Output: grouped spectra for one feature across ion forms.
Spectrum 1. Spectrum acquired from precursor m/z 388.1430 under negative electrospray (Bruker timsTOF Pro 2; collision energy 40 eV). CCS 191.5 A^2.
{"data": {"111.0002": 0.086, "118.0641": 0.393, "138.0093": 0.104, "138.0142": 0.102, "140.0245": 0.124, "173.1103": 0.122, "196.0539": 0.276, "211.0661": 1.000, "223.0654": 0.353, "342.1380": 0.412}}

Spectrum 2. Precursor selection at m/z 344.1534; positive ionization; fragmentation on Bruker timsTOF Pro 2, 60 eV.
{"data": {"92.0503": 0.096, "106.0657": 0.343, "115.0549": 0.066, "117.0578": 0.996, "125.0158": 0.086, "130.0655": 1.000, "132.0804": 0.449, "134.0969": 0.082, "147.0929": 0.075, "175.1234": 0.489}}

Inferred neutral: 343.1448 from 388.1430 as [M+HCOO]-; 343.1461 from 344.1534 as [M+H]+
Neutral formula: C19H22ClN3O
Identify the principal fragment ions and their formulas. from the [M+H]+ precursor, 175.1234 C11H15N2+; 132.0804 C9H10N+; 130.0655 C9H8N+; 117.0578 C8H7N+; 106.0657 C7H8N+
Compound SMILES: CC(C(=O)NCc1ccc(Cl)cc1)N1CCC(c2cccnc2)C1
